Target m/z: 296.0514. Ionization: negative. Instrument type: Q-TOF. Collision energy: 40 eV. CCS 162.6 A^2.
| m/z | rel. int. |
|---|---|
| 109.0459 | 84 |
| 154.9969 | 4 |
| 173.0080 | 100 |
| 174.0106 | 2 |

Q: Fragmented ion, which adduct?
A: [M-H]-
Q: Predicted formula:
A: C12H12FN3O3S
Q: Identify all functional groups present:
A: methoxy, sulfonamide, benzene ring, aryl fluoride
Q: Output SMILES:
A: COc1ccc(NS(=O)(=O)c2ccc(F)cc2C)nn1
